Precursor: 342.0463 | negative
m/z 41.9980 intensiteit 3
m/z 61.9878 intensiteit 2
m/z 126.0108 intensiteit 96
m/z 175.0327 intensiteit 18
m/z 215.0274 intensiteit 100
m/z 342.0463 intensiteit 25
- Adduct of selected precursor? [M-H]-
- Neutral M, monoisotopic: 343.0546
- Possible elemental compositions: C8H13F4NO9 (+2.7 ppm), C17H14ClN3OS (-3.0 ppm), C12H11F2N5O3S (-4.3 ppm), C14H9N5O6 (-5.0 ppm); 48 CHNOPSFCl formulas within 5 ppm
- what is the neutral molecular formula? C17H14ClN3OS
- Identify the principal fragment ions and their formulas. 41.9980 CNO-
- What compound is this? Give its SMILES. O=C(NCc1ccnc(-c2cccs2)c1)Nc1ccccc1Cl
- Instrument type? Orbitrap ID-X
- Energy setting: NCE 15
